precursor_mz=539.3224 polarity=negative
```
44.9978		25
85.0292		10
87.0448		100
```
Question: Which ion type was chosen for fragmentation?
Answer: [M+HCOO]-
Question: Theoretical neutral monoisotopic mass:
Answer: 494.3244
Question: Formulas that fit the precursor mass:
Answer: C28H46O7 (-0.3 ppm), C23H43N8O2P (-0.9 ppm), C29H47FO3S (+2.4 ppm), C22H48ClN6O2P (-4.6 ppm); 44 CHNOPSFCl formulas within 5 ppm
Question: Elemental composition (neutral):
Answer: C28H46O7
Question: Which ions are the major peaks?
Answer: 87.0448 C4H7O2-; 85.0292 C4H5O2-
Question: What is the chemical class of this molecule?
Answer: Steroids and steroid derivatives / Bile acids, alcohols and derivatives
Question: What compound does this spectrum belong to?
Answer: Panuosterone
Question: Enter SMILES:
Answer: CC(C)C(C)(O)CC(O)C(C)(O)C1CCC2(O)C3=CC(=O)C4CC(O)C(O)CC4(C)C3CCC12C
Question: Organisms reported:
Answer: Tapinella panuoides
Question: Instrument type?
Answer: Orbitrap ID-X
Question: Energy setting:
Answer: 60% (normalized)
